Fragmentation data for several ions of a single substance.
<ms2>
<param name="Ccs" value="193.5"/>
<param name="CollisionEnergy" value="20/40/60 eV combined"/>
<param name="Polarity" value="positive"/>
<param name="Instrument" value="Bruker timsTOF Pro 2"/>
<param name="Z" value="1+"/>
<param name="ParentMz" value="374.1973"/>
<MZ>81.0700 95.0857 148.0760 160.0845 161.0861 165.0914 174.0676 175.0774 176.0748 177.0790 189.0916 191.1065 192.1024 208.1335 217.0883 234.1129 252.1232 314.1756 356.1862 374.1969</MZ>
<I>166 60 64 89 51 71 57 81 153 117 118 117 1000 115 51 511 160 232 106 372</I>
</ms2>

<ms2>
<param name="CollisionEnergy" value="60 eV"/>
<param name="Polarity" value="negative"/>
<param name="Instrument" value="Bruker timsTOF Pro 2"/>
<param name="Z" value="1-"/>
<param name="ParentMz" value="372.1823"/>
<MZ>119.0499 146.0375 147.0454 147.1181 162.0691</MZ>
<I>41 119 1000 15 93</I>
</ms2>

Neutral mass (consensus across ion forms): 373.1900 from 374.1973 as [M+H]+, 373.1896 from 372.1823 as [M-H]-
Q: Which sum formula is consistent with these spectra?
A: C21H27NO5
Q: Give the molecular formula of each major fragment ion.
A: from the [M-H]- precursor, 162.0691 C10H10O2-, 147.0454 C9H7O2-, 146.0375 C9H6O2-, 119.0499 C8H7O-
Q: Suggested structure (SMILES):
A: COc1cc2c(cc1OC)C(CC(=O)O)N(C(=O)CC1C=CCCC1)CC2
